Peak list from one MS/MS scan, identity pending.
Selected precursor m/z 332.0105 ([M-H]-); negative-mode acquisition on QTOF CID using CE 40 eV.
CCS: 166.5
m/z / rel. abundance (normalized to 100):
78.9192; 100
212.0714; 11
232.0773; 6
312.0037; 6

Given [M-H]-, one obtains M = 332.0105 + 1.0073 = 333.0178 Da.
The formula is C13H14BrF2NO2 (+0.5 ppm, RDBE 6).
Identify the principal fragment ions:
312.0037 C13H12BrFNO2-, loss of hydrogen fluoride (FH)
232.0773 C13H11FNO2-, loss of BrFH2
212.0714 C13H10NO2-, loss of BrF2H3
78.9192 Br-, loss of C13H13F2NO2; bromide
All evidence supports C13H14BrF2NO2 with the connectivity O=C(CCC1CCOC1)Nc1cc(Br)c(F)cc1F.
